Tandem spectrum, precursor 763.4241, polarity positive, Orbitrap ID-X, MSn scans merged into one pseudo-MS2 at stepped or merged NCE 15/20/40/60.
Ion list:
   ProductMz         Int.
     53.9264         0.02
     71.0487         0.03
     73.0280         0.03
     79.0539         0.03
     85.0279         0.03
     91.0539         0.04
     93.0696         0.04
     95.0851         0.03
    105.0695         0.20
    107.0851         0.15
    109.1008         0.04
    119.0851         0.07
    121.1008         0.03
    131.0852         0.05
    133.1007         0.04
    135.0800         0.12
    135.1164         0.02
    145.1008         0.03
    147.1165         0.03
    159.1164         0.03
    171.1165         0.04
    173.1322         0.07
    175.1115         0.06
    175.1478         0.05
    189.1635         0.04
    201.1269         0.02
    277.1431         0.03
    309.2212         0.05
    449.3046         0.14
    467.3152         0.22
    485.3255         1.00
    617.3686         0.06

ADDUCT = [M+H]+
FORMULA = C41H62O13
FRAGMENTS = 485.3255 C30H45O5+; 467.3152 C30H43O4+; 449.3046 C30H41O3+; 107.0851 C8H11+; 105.0695 C8H9+
CLASS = Lipids and lipid-like molecules > Steroids and steroid derivatives
NP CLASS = Terpenoids > Triterpenoids
SMILES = C1CC(OC2OCC(O)C(O)C2OC2OC(C)C(O)C(O)C2O)C(C)(C)C2=CCC3C(C)(C(=O)CC4(C)C(C5(C)OC(C(C)C)=CC5=O)C(O)CC34C)C12
NAME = Picfeltarraenin IA
